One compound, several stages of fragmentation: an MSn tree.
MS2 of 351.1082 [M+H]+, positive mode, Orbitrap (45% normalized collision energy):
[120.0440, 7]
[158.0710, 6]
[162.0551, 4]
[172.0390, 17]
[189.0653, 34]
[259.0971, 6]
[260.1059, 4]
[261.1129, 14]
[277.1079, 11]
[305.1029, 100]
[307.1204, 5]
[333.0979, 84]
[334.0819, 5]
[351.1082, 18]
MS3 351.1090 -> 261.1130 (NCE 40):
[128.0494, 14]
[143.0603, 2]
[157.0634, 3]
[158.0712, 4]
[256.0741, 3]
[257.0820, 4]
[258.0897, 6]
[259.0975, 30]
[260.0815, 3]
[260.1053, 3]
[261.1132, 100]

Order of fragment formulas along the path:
C18H15N4O4+ -(C2H2O4)-> C16H13N4+
{"formula": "C18H14N4O4", "smiles": "O=C(O)c1ccc(Nc2ccnc(Nc3cccc(C(=O)O)c3)n2)cc1"}
